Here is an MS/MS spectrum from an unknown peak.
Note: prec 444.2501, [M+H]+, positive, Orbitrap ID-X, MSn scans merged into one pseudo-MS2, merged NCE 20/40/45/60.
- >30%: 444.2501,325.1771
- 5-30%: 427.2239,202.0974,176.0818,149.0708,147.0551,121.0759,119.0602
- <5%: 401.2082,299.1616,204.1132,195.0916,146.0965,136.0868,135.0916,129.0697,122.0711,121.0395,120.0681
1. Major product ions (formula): 325.1771 C17H21N6O+; 147.0551 C8H7N2O+; 121.0759 C7H9N2+
2. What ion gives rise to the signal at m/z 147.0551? C8H7N2O+
3. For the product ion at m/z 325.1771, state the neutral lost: C8H9N
4. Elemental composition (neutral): C25H29N7O
5. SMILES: O=C(c1ccnc(N2CCNC(c3ccccc3)C2)c1)N1CCCN(c2ncccn2)CC1
6. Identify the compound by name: 1-[2-(3-PHENYLPIPERAZIN-1-YL)PYRIDINE-4-CARBONYL]-4-(PYRIMIDIN-2-YL)-1,4-DIAZEPANE
